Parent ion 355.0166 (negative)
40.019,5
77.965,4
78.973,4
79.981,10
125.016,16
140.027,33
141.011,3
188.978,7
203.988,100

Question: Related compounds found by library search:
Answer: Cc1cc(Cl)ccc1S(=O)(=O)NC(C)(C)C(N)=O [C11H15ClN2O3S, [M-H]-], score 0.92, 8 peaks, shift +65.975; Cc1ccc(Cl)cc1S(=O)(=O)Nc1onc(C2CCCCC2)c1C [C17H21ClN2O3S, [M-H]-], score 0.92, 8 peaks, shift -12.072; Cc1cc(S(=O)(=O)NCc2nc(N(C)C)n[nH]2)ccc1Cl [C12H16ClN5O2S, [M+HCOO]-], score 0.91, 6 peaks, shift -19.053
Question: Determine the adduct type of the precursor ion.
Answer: [M-H]-
Question: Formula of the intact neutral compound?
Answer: C14H13ClN2O5S
Question: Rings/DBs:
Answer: 9
Question: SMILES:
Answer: Cc1cc(Cl)ccc1S(=O)(=O)N1CCc2onc(C(=O)O)c2C1
Question: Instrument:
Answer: Orbitrap ID-X
Question: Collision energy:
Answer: NCE 60
